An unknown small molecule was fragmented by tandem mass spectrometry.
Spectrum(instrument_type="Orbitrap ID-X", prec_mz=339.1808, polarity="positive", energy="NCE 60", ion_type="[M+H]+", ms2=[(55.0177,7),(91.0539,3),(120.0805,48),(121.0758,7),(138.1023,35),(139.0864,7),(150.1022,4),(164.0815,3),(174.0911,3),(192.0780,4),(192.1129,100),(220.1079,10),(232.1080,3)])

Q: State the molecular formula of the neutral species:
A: C19H22N4O2
Q: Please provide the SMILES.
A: Cc1ccc(N2CC(C(=O)Nc3c4c(nn3C)CCC4)CC2=O)cc1
